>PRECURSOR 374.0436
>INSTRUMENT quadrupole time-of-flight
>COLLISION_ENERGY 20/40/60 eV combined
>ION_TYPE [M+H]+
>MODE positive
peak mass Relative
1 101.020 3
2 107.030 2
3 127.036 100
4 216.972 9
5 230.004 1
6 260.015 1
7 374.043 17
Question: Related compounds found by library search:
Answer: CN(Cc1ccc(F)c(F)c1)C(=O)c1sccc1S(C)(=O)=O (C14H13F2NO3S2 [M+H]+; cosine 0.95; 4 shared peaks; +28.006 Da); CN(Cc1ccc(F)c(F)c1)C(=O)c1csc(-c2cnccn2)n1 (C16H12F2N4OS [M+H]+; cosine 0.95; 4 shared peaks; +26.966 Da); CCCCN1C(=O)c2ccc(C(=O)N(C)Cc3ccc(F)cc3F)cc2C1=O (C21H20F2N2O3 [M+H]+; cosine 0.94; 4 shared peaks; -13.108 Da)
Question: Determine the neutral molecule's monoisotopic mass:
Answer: 373.0351
Question: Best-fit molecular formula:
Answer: C16H14ClF2NO3S
Question: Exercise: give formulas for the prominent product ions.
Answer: 216.972 C8H6ClO3S+; 127.036 C7H5F2+
Question: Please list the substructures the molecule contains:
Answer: amide, sulfone, benzene ring, aryl fluoride, aryl chloride
Question: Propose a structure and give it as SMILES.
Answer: CN(Cc1ccc(F)cc1F)C(=O)c1cc(S(C)(=O)=O)ccc1Cl
